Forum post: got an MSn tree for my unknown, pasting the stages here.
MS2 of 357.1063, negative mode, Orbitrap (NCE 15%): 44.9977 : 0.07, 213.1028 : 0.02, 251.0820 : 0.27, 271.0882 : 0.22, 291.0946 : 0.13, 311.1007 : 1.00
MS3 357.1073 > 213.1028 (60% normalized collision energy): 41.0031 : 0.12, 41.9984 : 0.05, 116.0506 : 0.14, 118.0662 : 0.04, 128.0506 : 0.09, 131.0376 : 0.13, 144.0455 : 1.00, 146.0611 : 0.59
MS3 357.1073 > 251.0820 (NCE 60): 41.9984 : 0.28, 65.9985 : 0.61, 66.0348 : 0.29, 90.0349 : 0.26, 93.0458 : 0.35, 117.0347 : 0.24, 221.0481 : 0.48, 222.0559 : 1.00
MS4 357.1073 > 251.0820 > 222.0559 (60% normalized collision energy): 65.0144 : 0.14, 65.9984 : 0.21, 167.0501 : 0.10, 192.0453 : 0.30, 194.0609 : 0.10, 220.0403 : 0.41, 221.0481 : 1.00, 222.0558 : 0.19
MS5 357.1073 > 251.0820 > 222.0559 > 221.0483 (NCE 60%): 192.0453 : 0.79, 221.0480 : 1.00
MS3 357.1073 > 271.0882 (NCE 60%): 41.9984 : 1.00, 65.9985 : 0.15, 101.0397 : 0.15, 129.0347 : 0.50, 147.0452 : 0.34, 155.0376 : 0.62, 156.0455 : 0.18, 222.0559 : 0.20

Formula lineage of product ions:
C16H16F3N2O4- -(C3H3F3O3)-> C13H13N2O-
C16H16F3N2O4- -(CH5F3O2)-> C15H11N2O2- -(CH3N)-> C14H8NO2- -(H)-> C14H7NO2-
C16H16F3N2O4- -(CH4F2O2)-> C15H12FN2O2-
- What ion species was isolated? [M+HCOO]-
- What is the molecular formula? C15H15F3N2O2
- Output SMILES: N#CCCCNC(=O)C1Cc2ccccc2OC1C(F)(F)F
- Which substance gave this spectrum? rac-(2R,3R)-N-(3-cyanopropyl)-2-(trifluoromethyl)-3,4-dihydro-2H-1-benzopyran-3-carboxamide
